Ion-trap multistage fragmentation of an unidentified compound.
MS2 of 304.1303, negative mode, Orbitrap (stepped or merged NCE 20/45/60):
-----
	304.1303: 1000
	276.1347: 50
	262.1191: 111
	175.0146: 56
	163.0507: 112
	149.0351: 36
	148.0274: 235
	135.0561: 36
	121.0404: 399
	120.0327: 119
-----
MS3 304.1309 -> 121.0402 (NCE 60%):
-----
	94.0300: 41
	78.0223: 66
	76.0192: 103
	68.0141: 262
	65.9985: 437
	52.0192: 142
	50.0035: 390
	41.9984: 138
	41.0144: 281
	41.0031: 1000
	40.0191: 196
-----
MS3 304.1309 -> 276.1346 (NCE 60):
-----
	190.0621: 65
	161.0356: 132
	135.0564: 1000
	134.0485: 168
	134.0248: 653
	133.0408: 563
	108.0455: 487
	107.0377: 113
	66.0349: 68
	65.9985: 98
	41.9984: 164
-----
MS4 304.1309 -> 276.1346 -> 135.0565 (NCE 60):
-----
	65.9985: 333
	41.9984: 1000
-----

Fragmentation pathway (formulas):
C15H18N3O4- -(C9H13NO3)-> C6H5N2O-
C15H18N3O4- -(CO)-> C14H18N3O3- -(C7H11NO2)-> C7H7N2O-
1. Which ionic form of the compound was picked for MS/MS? [M-H]-
2. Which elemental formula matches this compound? C15H19N3O4
3. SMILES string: NC(C(=O)Nc1ccc2c(c1)OCC(=O)N2)C1CCOCC1
